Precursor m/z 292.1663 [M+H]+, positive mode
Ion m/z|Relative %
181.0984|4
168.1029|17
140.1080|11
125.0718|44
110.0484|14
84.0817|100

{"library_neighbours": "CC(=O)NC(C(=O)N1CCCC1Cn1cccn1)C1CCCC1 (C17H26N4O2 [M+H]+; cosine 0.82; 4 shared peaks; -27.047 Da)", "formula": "C15H21N3O3", "fragments": "168.1029 C9H14NO2+; 140.1080 C8H14NO+; 125.0718 C6H9N2O+; 110.0484 C5H6N2O+; 84.0817 C5H10N+", "diagnostic_ions": "84.0817 = tetrahydropyridinium (piperidine type)", "rdbe": "7", "smiles": "CCC(=O)N1CCCCC1C(=O)Nc1cnccc1OC", "instrument": "Bruker timsTOF Pro 2", "collision_energy": "40 eV", "ccs": "169.3"}
